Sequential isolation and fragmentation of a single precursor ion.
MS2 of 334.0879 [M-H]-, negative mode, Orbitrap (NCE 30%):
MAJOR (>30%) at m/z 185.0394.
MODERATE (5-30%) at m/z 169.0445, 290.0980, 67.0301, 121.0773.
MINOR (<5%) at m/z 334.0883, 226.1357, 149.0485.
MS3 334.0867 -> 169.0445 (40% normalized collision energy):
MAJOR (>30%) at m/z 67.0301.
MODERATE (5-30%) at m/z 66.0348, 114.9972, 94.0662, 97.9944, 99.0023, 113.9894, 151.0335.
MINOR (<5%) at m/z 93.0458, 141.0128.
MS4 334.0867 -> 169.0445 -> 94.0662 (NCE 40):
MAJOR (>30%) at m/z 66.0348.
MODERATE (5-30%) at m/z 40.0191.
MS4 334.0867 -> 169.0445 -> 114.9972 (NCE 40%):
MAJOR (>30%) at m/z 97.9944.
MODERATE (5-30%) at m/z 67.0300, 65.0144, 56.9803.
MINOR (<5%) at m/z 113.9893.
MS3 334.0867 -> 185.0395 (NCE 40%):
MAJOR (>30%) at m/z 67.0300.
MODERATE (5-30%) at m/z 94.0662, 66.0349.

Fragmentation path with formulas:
C15H16N3O4S- -(C8H7NO3)-> C7H9N2OS- -(CHNOS)-> C6H8N-
C15H16N3O4S- -(C8H7NO3)-> C7H9N2OS- -(C4H6)-> C3H3N2OS-
Which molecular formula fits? C15H17N3O4S. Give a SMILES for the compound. CN(c1ccc(C(=O)O)cc1)S(=O)(=O)c1ccnn1C1CCC1.
